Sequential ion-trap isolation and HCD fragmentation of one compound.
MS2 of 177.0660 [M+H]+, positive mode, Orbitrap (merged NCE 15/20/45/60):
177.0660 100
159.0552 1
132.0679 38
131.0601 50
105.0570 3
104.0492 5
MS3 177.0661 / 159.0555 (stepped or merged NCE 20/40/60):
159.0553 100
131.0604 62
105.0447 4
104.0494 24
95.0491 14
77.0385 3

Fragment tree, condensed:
C9H9N2O2+, minus H2O gives C9H7N2O+
- What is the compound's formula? C9H8N2O2
- Enter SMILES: O=C(O)Cc1ccc2nc[nH]c2c1
